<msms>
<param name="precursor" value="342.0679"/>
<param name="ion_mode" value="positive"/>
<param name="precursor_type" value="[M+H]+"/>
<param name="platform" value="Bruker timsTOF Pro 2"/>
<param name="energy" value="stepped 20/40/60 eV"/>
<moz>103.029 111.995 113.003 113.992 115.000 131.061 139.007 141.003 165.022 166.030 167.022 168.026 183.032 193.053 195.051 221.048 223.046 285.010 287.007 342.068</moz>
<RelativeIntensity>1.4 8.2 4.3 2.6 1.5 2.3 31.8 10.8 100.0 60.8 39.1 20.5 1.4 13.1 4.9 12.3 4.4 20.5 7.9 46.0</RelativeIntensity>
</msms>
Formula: C14H16ClN3O3S
Fragments: 285.010 C11H10ClN2O3S+; 165.022 C8H6ClN2+
Groups: amide, sulfone, pyridine, imidazole, aryl chloride
Smiles: CC(C(=O)NC1CC1)S(=O)(=O)Cc1cn2cc(Cl)ccc2n1
Name: 2-({6-chloroimidazo[1,2-a]pyridin-2-yl}methanesulfonyl)-N-cyclopropylpropanamide
